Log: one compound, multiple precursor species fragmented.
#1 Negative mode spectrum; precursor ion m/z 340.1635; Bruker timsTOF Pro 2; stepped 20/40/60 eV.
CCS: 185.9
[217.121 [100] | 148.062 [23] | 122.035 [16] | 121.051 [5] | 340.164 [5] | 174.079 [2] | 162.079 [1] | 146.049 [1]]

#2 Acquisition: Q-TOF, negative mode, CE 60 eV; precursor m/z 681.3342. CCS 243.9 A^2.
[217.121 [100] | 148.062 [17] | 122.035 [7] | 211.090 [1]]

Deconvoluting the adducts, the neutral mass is 341.1708 from 340.1635 as [M-H]-; 341.1707 from 681.3342 as [2M-H]-.
Q: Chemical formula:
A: C15H19N9O
Q: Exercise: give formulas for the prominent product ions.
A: from the [2M-H]- precursor, 217.121 C10H13N6-, 148.062 C6H6N5-, 122.035 C5H4N3O-
Q: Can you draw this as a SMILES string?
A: N1(C(=O)NCc2cc[nH]n2)CCN(c2ncnc3c2cnn3C)CC1
